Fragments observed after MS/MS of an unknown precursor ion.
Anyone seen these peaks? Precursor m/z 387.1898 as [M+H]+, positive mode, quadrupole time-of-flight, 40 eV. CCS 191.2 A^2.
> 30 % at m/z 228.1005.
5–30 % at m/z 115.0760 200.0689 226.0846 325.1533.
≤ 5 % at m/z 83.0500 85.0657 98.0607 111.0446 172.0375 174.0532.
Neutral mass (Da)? 386.1817. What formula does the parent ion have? C19H26F3N2O3+. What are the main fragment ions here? 325.1533 C17H20F3N2O+, 228.1005 C12H13F3N+, 226.0846 C12H11F3N+, 200.0689 C10H9F3N+, 174.0532 C8H7F3N+, 115.0760 C6H11O2+, 85.0657 C5H9O+. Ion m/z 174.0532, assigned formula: C8H7F3N+. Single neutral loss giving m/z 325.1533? C2H6O2. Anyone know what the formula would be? C19H25F3N2O3. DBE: 7. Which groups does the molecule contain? amide; methoxy; aniline nitrogen; benzene ring; piperidine; trifluoromethyl. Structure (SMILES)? COC1(C(=O)NC2CCN(c3cccc(C(F)(F)F)c3)CC2)CCOCC1.
